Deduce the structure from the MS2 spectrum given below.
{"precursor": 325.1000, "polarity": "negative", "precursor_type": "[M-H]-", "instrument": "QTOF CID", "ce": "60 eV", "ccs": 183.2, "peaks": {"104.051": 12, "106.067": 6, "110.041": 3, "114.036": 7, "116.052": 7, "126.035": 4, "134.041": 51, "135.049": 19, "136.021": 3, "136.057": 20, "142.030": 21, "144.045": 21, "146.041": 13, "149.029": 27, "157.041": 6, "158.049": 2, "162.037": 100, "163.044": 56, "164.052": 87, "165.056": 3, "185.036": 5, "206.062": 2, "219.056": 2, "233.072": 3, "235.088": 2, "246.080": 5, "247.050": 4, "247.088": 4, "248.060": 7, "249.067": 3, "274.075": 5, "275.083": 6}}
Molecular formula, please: C18H15FN2O3. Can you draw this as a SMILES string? O=C1CCc2cc(C(=O)Nc3ccc4c(c3)COC4)c(F)cc2N1.
